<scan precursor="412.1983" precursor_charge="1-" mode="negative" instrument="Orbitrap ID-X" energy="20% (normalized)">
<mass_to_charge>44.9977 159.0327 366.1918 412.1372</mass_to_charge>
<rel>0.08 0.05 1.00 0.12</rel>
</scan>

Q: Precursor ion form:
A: [M+HCOO]-
Q: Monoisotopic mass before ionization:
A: 367.2008
Q: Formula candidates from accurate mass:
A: C20H33NOS2 (-0.7 ppm), C19H29NO6 (+1.7 ppm), C20H25N5O2 (-2.0 ppm), C17H31F2NO3S (+2.2 ppm), C13H30FN7S2 (+3.5 ppm); 19 CHNOPSFCl formulas within 5 ppm
Q: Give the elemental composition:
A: C20H25N5O2
Q: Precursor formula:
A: C21H26N5O4-
Q: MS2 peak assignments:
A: 366.1918 C20H24N5O2-; 159.0327 C9H5NO2-
